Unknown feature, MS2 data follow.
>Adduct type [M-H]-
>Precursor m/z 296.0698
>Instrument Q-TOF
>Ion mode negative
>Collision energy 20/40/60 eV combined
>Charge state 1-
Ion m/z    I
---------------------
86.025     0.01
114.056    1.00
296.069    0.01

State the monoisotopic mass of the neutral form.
297.0768
Assign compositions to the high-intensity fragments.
114.056 C5H8NO2-
Which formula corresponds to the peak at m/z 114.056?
C5H8NO2-
To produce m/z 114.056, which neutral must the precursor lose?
C9H7ClO2
Formula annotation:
C14H16ClNO4
Substructures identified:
carboxylic acid; amide; methoxy; benzene ring; aryl chloride
Which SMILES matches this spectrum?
O(C)c1ccc(CC(=O)N(CC(=O)O)C2CC2)c(Cl)c1
